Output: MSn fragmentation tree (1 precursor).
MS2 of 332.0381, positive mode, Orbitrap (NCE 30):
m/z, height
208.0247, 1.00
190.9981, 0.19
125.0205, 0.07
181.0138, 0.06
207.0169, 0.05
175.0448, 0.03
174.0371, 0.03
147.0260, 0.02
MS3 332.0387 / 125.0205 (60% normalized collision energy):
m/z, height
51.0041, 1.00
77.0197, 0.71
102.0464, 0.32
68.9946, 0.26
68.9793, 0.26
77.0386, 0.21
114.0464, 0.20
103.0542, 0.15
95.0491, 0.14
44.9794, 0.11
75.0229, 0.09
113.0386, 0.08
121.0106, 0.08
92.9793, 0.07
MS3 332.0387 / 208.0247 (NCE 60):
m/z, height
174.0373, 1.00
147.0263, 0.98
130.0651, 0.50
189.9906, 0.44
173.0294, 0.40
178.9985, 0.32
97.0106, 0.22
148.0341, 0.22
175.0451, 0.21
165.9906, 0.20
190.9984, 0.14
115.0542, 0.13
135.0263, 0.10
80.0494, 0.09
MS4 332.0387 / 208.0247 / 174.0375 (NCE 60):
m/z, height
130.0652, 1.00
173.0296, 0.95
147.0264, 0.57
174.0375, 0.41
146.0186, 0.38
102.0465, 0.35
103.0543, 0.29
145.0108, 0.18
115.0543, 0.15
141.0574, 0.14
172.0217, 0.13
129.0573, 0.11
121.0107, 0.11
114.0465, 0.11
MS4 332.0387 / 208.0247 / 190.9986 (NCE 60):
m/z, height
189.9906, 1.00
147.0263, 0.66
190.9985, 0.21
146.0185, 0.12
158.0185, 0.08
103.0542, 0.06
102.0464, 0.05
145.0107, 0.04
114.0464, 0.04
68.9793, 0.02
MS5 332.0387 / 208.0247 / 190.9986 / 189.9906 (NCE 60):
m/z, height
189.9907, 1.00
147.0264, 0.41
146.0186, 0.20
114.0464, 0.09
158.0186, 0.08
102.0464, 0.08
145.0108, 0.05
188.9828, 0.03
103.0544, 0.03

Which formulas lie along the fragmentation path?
C14H13F3NOS2+, minus C10H9NS2 gives C4H4F3O+
C14H13F3NOS2+, minus C4H3F3O gives C10H10NS2+, minus H2S gives C10H8NS+
C14H13F3NOS2+, minus C4H3F3O gives C10H10NS2+, minus H3N gives C10H7S2+, minus H gives C10H6S2+
{"adduct": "[M+H-H2O]+", "formula": "C14H14F3NO2S2", "smiles": "O=C(CCC(F)(F)F)NCC(O)c1ccc(-c2ccsc2)s1"}
